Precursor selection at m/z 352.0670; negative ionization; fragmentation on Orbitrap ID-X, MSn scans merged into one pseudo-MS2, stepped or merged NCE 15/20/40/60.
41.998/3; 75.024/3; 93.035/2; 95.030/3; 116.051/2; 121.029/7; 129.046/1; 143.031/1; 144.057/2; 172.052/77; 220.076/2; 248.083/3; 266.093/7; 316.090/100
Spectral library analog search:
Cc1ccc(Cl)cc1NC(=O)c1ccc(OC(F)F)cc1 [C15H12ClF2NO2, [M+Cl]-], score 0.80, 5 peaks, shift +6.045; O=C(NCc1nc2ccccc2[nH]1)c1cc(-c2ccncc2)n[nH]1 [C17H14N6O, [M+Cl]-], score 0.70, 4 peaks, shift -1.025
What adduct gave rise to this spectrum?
[M+Cl]-
Formula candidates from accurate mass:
C16H13F2N3O2 (0.0 ppm), C10H15N5O7 (+1.4 ppm), C12H20N3O3PS (+4.1 ppm), C8H20FN5O3S2 (-4.9 ppm); 30 CHNOPSFCl formulas within 5 ppm
Suggest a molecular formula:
C16H13F2N3O2
Interpreted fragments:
316.090 C16H12F2N3O2-, 266.093 C15H12N3O2-, 172.052 C9H6N3O-, 121.029 C7H5O2-, 75.024 C6H3-, 41.998 CNO-
Compound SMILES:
Cc1[nH]nc2cc(NC(=O)c3cccc(OC(F)F)c3)ccc12
